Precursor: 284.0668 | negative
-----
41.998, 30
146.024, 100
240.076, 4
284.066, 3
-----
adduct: [M-H]-
candidate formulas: C10H15F3NO3P (-0.3 ppm), C11H15ClF3NO2 (-0.9 ppm), C14H11N3O4 (-3.1 ppm), C13H14F2NO2P (+3.7 ppm), C14H17ClFNS (-4.7 ppm); 15 CHNOPSFCl formulas within 5 ppm
formula: C14H11N3O4
neutral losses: CO2 (carbon dioxide) to 240.076
class: Organic acids and derivatives > Carboxylic acids and derivatives > Amino acids, peptides, and analogues
smiles: O=C(O)C(Cc1cnc[nH]1)N1C(=O)c2ccccc2C1=O
name: phathalic-anhydride L-histidine
instrument: Orbitrap ID-X, MSn scans merged into one pseudo-MS2
collision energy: merged NCE 15/20/40/60
